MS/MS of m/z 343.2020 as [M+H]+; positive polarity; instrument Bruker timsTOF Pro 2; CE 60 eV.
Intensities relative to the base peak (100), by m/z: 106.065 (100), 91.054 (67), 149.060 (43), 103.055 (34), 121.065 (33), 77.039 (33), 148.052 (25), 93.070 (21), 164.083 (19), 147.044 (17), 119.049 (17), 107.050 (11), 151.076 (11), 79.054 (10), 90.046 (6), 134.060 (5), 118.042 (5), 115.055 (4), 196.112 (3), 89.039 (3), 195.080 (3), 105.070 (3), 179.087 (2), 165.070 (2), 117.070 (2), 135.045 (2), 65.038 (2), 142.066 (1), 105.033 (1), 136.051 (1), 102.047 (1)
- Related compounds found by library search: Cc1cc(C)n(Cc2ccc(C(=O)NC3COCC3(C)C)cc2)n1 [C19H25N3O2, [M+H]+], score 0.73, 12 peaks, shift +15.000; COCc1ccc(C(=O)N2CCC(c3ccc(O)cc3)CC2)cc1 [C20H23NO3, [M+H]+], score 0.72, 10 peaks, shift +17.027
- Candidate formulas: C20H26N2O3 (+1.1 ppm), C13H31FN4OS2 (+7.0 ppm), C16H22N8O (+9.0 ppm); 38 CHNOPSFCl formulas within 10 ppm
- Empirical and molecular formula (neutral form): C20H26N2O3
- Elemental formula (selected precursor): C20H27N2O3+
- Peaks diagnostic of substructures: 121.065 = methoxybenzyl; 107.050 = hydroxybenzyl; 91.054 = benzyl/tropylium; 77.039 = phenyl
- Annotation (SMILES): COc1cc(CCNC(=O)c2ccc(CN(C)C)cc2)ccc1OC
- Identify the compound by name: N-[2-(3,4-dimethoxyphenyl)ethyl]-4-[(dimethylamino)methyl]benzamide
